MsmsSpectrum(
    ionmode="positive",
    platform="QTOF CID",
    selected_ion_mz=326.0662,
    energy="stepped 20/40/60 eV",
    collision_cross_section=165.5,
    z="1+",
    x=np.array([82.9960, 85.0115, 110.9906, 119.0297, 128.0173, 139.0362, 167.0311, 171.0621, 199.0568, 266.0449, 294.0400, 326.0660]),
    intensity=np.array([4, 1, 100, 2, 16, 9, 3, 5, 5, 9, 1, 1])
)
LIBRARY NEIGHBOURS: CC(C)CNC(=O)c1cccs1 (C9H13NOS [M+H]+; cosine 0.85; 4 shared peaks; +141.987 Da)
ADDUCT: [M+H]+
NEUTRAL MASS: 325.0584
FORMULA: C15H13F2NO3S
GROUPS: ester, amide, methoxy, benzene ring, thiophene, aryl fluoride
SMILES: COC(=O)C(C)(NC(=O)c1cccs1)c1cc(F)ccc1F
